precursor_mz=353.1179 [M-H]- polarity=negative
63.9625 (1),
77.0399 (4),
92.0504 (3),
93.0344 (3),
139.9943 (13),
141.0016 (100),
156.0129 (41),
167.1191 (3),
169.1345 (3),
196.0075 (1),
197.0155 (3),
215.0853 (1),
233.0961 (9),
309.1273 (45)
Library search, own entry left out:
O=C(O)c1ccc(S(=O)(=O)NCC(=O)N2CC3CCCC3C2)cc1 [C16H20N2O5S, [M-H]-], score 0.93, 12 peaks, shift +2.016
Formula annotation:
C16H22N2O5S
MS2 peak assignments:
309.1273 C15H21N2O3S-, 233.0961 C9H17N2O3S-, 156.0129 C6H6NO2S-, 141.0016 C6H5O2S-, 139.9943 C6H4O2S-
Tentative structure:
CC1CCCCN(C(=O)CNS(=O)(=O)c2ccc(C(=O)O)cc2)C1
Instrument:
Bruker timsTOF Pro 2
Which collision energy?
40 eV
CCS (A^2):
176.5
